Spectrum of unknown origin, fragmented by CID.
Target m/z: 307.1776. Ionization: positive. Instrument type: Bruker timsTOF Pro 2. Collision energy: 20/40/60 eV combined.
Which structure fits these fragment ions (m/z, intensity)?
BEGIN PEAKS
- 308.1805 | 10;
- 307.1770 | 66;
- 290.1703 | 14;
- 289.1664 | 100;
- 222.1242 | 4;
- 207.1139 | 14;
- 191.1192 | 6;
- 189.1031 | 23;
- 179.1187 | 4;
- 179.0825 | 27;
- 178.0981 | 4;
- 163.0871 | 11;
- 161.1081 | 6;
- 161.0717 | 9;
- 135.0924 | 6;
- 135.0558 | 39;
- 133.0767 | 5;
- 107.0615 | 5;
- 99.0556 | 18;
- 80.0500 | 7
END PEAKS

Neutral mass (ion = [M+H]+): 307.1776 - 1.0073 = 306.1703 Da.
17 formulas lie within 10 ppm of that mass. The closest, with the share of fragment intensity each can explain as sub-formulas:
C15H22N4O3 +3.7 ppm, 90%
C10H23ClN8O +6.5 ppm, 64%
C9H23N8O2P +7.1 ppm, 62%
C10H22F4N4O2 +8.0 ppm, 34%
C20H22N2O -9.4 ppm, 42%
The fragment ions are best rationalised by C15H22N4O3 (delta +3.7 ppm, RDBE 7).
Peak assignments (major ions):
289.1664 C15H21N4O2+, loss of water (H2O)
207.1139 C11H15N2O2+, loss of C4H8N2O
191.1192 C11H15N2O+, loss of C4H8N2O2
189.1031 C11H13N2O+, loss of C4H10N2O2
179.0825 C9H11N2O2+, loss of C6H12N2O
163.0871 C9H11N2O+, loss of C6H12N2O2
161.0717 C9H9N2O+, loss of C6H14N2O2
135.0558 C7H7N2O+, loss of C8H16N2O2
99.0556 C4H7N2O+, loss of C11H16N2O2
What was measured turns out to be CCn1nc2c(c1C(=O)N1CCNC(=O)C1)CC(C)OC2C, i.e. C15H22N4O3.
